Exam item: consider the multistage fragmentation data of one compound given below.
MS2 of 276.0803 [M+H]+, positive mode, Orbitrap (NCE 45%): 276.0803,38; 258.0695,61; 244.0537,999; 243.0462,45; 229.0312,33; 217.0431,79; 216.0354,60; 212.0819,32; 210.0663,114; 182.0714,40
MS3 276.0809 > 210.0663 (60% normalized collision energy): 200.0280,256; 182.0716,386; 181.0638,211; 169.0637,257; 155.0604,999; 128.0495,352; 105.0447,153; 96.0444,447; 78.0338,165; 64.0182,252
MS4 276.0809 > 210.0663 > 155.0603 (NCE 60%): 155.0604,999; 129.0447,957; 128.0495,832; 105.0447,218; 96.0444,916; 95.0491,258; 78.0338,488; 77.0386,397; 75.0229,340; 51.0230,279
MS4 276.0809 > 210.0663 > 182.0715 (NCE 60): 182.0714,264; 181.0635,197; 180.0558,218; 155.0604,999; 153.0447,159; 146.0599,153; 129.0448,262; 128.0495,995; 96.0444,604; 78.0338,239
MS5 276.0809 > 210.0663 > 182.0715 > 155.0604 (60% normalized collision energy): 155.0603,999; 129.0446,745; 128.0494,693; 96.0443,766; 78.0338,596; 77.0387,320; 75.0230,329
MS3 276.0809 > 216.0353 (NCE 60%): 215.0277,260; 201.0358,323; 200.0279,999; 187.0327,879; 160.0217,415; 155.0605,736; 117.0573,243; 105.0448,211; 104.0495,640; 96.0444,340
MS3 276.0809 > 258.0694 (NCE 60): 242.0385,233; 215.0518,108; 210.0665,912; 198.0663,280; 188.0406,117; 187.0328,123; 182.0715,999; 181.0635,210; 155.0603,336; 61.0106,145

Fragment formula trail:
C13H14N3O2S+ -(CH6OS)-> C12H8N3O+ -(C2HNO)-> C10H7N2+
C13H14N3O2S+ -(CH6OS)-> C12H8N3O+ -(CO)-> C11H8N3+ -(CHN)-> C10H7N2+
C13H14N3O2S+ -(C2H6NO)-> C11H8N2OS+
C13H14N3O2S+ -(H2O)-> C13H12N3OS+
Formula: C13H13N3O2S
Smiles: COc1cc(-c2ccccn2)nc(C=NO)c1SC
Name: Collismycin A
